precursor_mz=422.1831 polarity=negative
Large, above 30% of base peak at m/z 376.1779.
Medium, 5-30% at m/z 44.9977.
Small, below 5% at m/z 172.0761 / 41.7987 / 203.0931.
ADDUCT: [M+HCOO]-
FORMULA: C21H23N5O2
FRAGMENTS: 376.1779 C21H22N5O2-; 172.0761 C11H10NO-
SMILES: Cc1nc2c(cc1C(=O)NC(C)c1ccc3c(c1)CCC(=O)N3)c(C)nn2C
INSTRUMENT: Orbitrap ID-X
COLLISION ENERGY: 15% (normalized)
